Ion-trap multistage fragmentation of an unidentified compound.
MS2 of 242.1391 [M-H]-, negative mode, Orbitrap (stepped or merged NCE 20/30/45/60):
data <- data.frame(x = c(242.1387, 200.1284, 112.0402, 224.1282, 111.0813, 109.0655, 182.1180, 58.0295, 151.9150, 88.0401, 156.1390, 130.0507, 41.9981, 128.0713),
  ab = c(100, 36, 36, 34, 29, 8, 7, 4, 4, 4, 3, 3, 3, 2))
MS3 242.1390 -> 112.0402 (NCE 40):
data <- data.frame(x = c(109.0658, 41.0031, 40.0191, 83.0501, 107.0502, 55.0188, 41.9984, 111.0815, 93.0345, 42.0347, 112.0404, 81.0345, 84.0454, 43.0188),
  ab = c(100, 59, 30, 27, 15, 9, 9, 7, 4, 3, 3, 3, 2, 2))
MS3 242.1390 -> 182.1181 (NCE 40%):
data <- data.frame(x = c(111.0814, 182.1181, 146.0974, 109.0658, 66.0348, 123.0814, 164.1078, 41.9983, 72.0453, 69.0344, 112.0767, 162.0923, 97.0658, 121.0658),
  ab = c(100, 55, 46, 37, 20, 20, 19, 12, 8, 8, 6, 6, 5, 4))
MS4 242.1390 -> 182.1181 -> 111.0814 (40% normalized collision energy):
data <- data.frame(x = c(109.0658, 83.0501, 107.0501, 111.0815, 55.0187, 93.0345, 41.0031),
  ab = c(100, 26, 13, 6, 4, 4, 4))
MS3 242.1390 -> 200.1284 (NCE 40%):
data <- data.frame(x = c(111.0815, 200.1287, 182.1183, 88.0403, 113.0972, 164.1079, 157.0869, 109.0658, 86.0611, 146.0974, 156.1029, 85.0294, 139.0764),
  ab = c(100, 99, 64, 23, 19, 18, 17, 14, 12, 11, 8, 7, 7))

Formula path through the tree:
C12H20NO4- -(C7H14O2)-> C5H6NO2-
C12H20NO4- -(C2H4O2)-> C10H16NO2- -(C3H5NO)-> C7H11O-
C12H20NO4- -(C2H2O)-> C10H18NO3-
Question: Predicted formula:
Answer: C12H21NO4
Question: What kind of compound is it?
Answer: Lipids and lipid-like molecules > Fatty Acyls > Fatty acids and conjugates
Question: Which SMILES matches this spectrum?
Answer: CC(=O)NC(C)C(=O)CCCCC(C)C(=O)O
